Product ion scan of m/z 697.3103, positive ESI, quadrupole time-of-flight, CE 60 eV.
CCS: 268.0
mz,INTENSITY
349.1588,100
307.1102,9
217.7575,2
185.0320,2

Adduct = [2M+H]+
Formula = C18H24N2O3S
Rdbe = 8
